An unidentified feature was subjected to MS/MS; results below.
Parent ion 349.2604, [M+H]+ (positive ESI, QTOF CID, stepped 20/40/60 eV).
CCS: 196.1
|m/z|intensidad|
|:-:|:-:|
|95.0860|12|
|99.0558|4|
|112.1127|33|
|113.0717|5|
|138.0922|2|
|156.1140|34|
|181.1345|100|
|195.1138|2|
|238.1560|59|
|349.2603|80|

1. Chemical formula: C19H32N4O2
2. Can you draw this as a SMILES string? O=C(NCCN1CCN(C(=O)C2CCC2)CC1)N1CC2CCCC2C1
3. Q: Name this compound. N-[2-(4-cyclobutanecarbonylpiperazin-1-yl)ethyl]-octahydrocyclopenta[c]pyrrole-2-carboxamide
